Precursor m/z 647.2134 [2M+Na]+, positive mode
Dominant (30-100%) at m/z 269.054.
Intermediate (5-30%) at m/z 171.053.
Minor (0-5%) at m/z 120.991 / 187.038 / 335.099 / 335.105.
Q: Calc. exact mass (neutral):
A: 312.1110
Q: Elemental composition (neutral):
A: C17H16N2O4
Q: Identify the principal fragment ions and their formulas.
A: 269.054 C12H10N2NaO4+, 171.053 C8H8N2NaO+
Q: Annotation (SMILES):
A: Cc1nc2cc(NC(=O)C3C4C=CC(C4)C3C(=O)O)ccc2o1
Q: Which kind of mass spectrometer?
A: Bruker timsTOF Pro 2
Q: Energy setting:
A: 60 eV
Q: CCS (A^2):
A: 234.9
